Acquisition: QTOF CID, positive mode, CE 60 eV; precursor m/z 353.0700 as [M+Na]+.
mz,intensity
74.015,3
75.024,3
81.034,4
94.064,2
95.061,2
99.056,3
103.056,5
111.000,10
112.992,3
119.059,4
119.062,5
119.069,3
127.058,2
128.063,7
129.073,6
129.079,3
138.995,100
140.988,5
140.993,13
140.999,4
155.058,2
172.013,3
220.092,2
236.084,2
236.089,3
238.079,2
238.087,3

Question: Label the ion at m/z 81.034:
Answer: C5H5O+
Question: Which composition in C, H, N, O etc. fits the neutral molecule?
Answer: C14H19ClN2O3S
Question: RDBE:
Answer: 6
Question: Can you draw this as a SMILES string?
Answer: CS(=O)(=O)NCC1CCCCN1C(=O)c1ccccc1Cl
